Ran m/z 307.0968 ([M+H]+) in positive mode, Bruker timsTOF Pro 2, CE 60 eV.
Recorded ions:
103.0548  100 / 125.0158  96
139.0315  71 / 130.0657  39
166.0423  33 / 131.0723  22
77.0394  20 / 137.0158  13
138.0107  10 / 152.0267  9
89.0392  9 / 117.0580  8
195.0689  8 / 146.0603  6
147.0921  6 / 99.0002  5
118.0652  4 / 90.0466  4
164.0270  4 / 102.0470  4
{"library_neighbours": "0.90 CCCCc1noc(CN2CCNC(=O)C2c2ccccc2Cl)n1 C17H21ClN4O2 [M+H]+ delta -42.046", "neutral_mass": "306.0884", "formula": "C14H15ClN4O2", "precursor_ion": "C14H16ClN4O2+", "fragments": "166.0423 C9H9ClN+; 152.0267 C8H7ClN+; 138.0107 C7H5ClN+; 137.0158 C8H6Cl+; 131.0723 C9H9N+; 130.0657 C9H8N+; 125.0158 C7H6Cl+; 77.0394 C6H5+", "groups": "lactam; tertiary amine; benzene ring; piperazine; aryl chloride", "smiles": "Cc1noc(CN2CCNC(=O)C2c2ccccc2Cl)n1"}
